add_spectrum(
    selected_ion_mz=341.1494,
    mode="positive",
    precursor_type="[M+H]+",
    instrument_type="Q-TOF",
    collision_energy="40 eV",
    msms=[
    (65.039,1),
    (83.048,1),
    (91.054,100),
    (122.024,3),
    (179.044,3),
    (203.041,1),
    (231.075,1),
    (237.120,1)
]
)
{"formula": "C19H20N2O4", "fragments": "91.054 C7H7+", "diagnostic_ions": "91.054 = benzyl/tropylium", "groups": "carboxylic acid, amide, benzene ring, pyridine", "smiles": "O=C(O)c1cccc(C(=O)N(Cc2ccccc2)CC2CCCO2)n1"}
